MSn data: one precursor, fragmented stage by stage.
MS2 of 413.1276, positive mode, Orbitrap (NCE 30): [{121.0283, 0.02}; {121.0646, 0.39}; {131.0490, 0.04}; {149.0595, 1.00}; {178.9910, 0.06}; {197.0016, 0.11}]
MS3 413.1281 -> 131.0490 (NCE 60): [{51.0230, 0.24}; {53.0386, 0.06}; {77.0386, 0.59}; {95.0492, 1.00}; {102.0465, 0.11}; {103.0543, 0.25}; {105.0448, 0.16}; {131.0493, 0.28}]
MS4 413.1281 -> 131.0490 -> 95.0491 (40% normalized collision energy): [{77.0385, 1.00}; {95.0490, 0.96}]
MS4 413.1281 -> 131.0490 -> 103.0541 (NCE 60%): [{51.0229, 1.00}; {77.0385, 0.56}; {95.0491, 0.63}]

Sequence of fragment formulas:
C20H21N4O4S+ -(C11H14N4O3S)-> C9H7O+ -(C3)-> C6H7O+
C20H21N4O4S+ -(C11H14N4O3S)-> C9H7O+ -(CO)-> C8H7+
- Fragmented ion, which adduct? [M+H]+
- MolecularFormula: C20H20N4O4S
- Any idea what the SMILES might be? CCOc1ccccc1C(=O)N1CCN(C(=O)c2cnc3sccn3c2=O)CC1
